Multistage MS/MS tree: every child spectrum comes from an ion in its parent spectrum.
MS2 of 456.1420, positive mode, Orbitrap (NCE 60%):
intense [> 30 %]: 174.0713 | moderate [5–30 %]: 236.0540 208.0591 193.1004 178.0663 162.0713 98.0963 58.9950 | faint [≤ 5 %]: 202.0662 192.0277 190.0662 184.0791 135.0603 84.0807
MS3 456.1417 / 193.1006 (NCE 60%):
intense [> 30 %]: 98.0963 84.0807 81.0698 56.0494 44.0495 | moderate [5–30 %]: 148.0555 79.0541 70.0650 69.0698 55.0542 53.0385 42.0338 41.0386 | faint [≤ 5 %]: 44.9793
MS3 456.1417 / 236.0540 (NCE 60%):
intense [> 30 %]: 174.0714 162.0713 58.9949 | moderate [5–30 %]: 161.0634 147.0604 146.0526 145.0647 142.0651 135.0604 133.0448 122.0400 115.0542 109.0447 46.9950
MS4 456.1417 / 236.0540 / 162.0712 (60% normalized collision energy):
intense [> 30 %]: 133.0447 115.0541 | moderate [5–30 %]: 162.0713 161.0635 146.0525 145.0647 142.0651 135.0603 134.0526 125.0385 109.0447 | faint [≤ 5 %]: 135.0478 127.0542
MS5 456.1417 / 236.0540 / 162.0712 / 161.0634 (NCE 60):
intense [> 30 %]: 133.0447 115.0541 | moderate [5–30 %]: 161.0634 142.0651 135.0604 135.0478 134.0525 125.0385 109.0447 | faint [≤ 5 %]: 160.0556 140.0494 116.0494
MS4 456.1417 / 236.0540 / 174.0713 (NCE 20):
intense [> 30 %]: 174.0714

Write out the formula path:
C20H27FN3O4S2+, minus C13H10FNO2S gives C7H17N2O2S+
C20H27FN3O4S2+, minus C8H16N2O3S gives C12H11FNOS+, minus C2H2OS gives C10H9FN+, minus H gives C10H8FN+
C20H27FN3O4S2+, minus C8H16N2O3S gives C12H11FNOS+, minus CH2OS gives C11H9FN+
1. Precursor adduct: [M+H]+
2. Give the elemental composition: C20H26FN3O4S2
3. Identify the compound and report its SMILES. CS(=O)(=O)NCC1CCCCN1C(=O)C1CSC2(c3ccc(F)cc3)CCC(=O)N12
